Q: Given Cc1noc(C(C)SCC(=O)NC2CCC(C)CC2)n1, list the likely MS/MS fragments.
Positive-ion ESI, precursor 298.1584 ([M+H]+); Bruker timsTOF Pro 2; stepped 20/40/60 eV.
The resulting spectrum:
69.045 30
73.011 4
85.040 3
90.001 19
97.102 23
100.022 2
111.056 14
112.112 3
113.071 17
114.128 13
143.028 8
156.139 4
157.043 100
159.040 5
184.055 8
185.038 91
186.095 33
187.035 6
202.065 32
298.159 94
